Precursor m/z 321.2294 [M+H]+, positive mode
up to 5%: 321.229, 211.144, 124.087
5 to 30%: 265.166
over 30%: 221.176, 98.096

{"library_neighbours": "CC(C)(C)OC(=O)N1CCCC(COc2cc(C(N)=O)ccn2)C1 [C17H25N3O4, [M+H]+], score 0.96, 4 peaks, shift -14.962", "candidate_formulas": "C10H28N10S (+0.7 ppm), C15H33N2O3P (-2.4 ppm), C17H28N4O2 (+2.8 ppm), C16H33ClN2O2 (-2.9 ppm), C17H36OS2 (+4.3 ppm); 6 CHNOPSFCl formulas within 5 ppm", "formula": "C17H28N4O2", "smiles": "Cc1cnc(N(C)CC2CCN(C(=O)OC(C)(C)C)CC2)nc1", "instrument": "Orbitrap ID-X", "collision_energy": "20% (normalized)"}
